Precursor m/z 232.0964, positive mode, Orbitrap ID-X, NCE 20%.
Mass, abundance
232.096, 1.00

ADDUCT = [M+H]+
CANDIDATE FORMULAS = C11H15F2NS (-0.9 ppm), C13H13NO3 (-1.8 ppm), C8H14ClN5O (+1.9 ppm); 8 CHNOPSFCl formulas within 5 ppm
FORMULA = C13H13NO3
GROUPS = carboxylic acid; benzene ring
SMILES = CC(C)c1oc(-c2ccccc2)nc1C(=O)O
